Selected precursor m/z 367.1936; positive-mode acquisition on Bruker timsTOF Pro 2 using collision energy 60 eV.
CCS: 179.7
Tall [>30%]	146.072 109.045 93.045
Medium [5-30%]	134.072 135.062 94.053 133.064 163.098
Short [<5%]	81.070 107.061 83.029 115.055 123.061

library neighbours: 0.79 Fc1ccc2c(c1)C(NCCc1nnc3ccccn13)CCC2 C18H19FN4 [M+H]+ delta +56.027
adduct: [M+H]+
neutral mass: 366.1856
formula: C21H23FN4O
fragments: 146.072 C8H8N3+, 135.062 C9H8F+, 134.072 C7H8N3+, 133.064 C9H9O+, 109.045 C7H6F+
diagnostic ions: 109.045 = fluorobenzyl
smiles: O=C(NCCc1nnc2ccccn12)C1(c2cccc(F)c2)CCCCC1
